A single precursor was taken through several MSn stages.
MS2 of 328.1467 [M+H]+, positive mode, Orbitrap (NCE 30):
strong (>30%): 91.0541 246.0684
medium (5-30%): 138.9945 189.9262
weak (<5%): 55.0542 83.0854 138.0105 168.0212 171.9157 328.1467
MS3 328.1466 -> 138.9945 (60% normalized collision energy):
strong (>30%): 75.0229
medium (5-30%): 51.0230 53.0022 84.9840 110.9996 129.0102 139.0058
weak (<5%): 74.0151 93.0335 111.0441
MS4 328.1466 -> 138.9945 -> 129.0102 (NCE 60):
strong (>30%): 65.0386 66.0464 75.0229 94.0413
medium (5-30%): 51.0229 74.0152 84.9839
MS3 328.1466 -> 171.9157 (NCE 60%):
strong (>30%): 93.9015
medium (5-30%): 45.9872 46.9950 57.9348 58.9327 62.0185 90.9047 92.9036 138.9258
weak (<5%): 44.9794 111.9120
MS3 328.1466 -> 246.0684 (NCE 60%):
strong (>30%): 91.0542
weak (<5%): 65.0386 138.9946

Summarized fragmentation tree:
C20H23ClNO+ -(C13H19N)-> C7H4ClO+
C20H23ClNO+ -(C6H10)-> C14H13ClNO+
formula	C20H22ClNO
smiles	C1CCCC(N(Cc2ccccc2)C(=O)c2ccc(Cl)cc2)C1
name	FPS-ZM1
